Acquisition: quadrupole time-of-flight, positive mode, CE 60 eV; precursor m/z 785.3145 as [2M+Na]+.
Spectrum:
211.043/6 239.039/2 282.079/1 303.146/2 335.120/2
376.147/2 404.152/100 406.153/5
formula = C20H23N5OS
fragments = 404.152 C20H23N5NaOS+
smiles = Cc1ccc(-c2nc(C(=O)N3CCCC(Cn4ccnn4)C3)cs2)c(C)c1
